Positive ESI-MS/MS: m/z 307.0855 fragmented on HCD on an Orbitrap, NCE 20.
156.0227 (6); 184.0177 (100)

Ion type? [M+H]+. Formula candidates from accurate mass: C9H19FO8S (-0.8 ppm), C13H14N4O3S (-1.4 ppm), C13H20ClO4P (-1.8 ppm); 31 CHNOPSFCl formulas within 5 ppm. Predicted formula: C13H14N4O3S. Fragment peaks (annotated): 184.0177 C6H6N3O2S+, 156.0227 C5H6N3OS+. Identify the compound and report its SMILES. COc1cccc(NC(=O)CSc2nc(=O)cc(N)[nH]2)c1.
